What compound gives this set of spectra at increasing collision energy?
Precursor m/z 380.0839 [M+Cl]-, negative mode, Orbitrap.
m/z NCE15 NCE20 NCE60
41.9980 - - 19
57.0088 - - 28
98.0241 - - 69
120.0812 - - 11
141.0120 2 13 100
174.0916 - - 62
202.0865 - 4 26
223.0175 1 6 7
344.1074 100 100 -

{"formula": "C17H19N3O3S", "smiles": "Cc1ccc(NC(=O)CCC(=O)NNC(=O)c2cccs2)cc1C", "name": "N-(3,4-dimethylphenyl)-4-oxo-4-[2-(thien-2-ylcarbonyl)hydrazino]butanamide"}
